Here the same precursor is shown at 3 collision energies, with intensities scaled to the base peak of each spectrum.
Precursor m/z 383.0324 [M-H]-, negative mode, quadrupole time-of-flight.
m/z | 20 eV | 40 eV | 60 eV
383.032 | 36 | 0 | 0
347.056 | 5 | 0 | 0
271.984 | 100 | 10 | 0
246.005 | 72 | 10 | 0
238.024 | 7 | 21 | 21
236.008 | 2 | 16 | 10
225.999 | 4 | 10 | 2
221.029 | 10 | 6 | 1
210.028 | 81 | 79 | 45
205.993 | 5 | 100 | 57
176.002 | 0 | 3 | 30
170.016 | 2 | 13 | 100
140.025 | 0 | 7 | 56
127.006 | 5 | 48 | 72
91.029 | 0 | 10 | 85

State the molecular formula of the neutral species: C16H9ClF4N4O
SMILES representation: c1(F)ccc(NC(=O)c2cnn(-c3ncccc3Cl)c2C(F)(F)F)cc1
